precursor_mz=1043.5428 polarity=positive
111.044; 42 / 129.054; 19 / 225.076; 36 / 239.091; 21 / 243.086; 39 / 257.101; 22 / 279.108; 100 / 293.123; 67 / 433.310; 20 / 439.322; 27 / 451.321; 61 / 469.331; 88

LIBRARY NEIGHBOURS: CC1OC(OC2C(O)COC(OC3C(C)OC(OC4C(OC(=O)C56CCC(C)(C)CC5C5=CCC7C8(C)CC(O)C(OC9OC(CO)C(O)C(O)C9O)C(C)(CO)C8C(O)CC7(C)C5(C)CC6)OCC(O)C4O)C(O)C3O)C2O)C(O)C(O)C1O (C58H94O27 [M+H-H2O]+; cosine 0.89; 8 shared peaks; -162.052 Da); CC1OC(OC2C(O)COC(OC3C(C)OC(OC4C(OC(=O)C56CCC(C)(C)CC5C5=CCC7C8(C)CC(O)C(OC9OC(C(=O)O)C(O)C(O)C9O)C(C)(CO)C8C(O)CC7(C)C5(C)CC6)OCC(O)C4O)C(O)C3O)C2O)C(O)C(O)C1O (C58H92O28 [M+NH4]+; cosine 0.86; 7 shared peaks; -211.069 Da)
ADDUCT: [M+H-H2O]+
NEUTRAL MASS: 1060.5454
FORMULA: C52H84O22
CLASS: Triterpenoids
SMILES: CC1OC(OC2C(O)COC(OC3C(C)OC(OC4C(OC(=O)C56CCC(C)(C)CC5C5=CCC7C8(C)CC(O)C(O)C(C)(CO)C8C(O)CC7(C)C5(C)CC6)OCC(O)C4O)C(O)C3O)C2O)C(O)C(O)C1O
INSTRUMENT: Orbitrap ID-X
COLLISION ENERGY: NCE 15%
